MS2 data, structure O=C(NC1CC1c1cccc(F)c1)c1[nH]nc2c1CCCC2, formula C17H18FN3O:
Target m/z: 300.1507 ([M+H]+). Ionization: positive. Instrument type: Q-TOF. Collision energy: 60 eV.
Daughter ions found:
tall (over 30%): [149.072 [C8H9N2O+]]
medium (5 to 30%): [77.039, 94.066, 121.041 [C6H5N2O+]]
short (up to 5%): [80.050, 91.055 [C7H7+], 109.045 [C7H6F+], 115.055]
